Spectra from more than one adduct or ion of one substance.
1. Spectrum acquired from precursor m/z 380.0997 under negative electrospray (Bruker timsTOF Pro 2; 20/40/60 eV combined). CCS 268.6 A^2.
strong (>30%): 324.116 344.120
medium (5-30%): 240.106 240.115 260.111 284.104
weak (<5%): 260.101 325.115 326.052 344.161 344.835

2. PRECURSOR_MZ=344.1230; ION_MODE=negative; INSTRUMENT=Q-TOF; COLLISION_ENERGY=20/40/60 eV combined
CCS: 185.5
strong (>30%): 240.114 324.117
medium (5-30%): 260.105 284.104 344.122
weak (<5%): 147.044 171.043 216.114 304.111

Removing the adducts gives 345.1303 from 380.0997 as [M+Cl]-; 345.1303 from 344.1230 as [M-H]-.
- what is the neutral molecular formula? C15H18F3N3O3
- Key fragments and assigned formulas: from the [M+Cl]- precursor, 344.120 C15H17F3N3O3-; 324.116 C15H16F2N3O3-; 284.104 C15H14N3O3-; 260.101 C14H12F2N3-
- Structure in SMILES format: C1CC(CNC(=O)CC(F)(F)F)CN(c2cccc(C(=O)O)n2)C1
